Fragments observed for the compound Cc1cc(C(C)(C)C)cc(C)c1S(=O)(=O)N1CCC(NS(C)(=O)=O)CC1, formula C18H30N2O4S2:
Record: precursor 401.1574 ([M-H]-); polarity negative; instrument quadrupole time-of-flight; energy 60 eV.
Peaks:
[120.013, 100.0] [C3H6NO2S-];[161.134, 48.0] [C12H17-];[78.987, 24.3] [CH3O2S-];[177.071, 20.7] [C6H13N2O2S-];[63.963, 15.1] [O2S-];[104.990, 9.9] [C2H3NO2S-];[77.980, 9.2] [CH2O2S-];[93.999, 5.7];[78.973, 4.4] [HNO2S-];[104.992, 3.5];[225.094, 2.6] [C12H17O2S-];[162.047, 2.2] [C5H10N2O2S-]
